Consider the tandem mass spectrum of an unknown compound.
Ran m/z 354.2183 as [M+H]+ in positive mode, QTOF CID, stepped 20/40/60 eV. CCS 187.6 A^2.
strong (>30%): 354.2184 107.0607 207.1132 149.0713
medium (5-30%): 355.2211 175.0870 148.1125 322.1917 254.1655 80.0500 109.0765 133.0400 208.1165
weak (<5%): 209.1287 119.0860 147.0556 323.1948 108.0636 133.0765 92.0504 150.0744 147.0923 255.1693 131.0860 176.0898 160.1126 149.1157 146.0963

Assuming [M+H]+, subtracting the adduct gives 354.2183 - 1.0073 = 353.2110 Da for the neutral.
Candidates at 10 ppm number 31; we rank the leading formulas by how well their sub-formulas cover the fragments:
C21H27N3O2 +2.0 ppm, 84%
C18H31N3O2S -7.6 ppm, 76%
C18H28FN3O3 -1.3 ppm, 74%
C14H24FN9O +6.3 ppm, 66%
C16H28ClN7 +4.4 ppm, 54%
Taking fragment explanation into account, C21H27N3O2 ranks highest (+2.0 ppm; RDBE 10).
Reading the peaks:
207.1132 C11H15N2O2+, loss of C10H13N
175.0870 C10H11N2O+, loss of C11H17NO
149.0713 C8H9N2O+, loss of C13H19NO
148.1125 C10H14N+, loss of C11H14N2O2
107.0607 C6H7N2+, loss of C15H21NO2
Putative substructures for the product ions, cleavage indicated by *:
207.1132 *Cc1cccnc1NC(=O)CC(C)OC
175.0870 *Cc1cccnc1NC(=O)CC(*)C
149.0713 *CC(=O)Nc1ncccc1C*
148.1125 *N1CCc2ccccc2CC1
In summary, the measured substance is COC(C)CC(=O)Nc1ncccc1CN1CCc2ccccc2CC1, of composition C21H27N3O2.
WARNING: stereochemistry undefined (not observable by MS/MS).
